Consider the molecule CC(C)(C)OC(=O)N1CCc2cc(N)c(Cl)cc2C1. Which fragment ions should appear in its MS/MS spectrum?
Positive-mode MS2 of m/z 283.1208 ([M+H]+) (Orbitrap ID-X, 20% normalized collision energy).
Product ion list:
30-100%: [183.0681 [C9H12ClN2+]; 227.0391; 227.0588 [C10H12ClN2O2+]]
5-30%: [209.0476 [C10H10ClN2O+]; 283.1214 [C14H20ClN2O2+]]
